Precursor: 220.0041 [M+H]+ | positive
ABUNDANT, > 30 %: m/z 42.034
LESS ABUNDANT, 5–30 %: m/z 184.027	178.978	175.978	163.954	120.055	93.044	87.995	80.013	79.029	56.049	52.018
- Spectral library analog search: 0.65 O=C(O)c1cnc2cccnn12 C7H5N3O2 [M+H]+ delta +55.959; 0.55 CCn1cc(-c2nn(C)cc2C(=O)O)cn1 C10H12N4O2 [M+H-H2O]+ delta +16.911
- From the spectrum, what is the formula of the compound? C7H7Cl2N3O
- Annotate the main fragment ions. 184.027 C7H7ClN3O+, 56.049 C3H6N+, 42.034 C2H4N+
- Suggested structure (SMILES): C1CN(C)c2c(Cl)nnc(Cl)c2O1
- So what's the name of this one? 5,8-DICHLORO-3,4-DIHYDRO-4-METHYL-2H-PYRIDAZINO[4,5-B][1,4]OXAZINE
- Instrument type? Orbitrap ID-X
- Which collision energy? NCE 60%
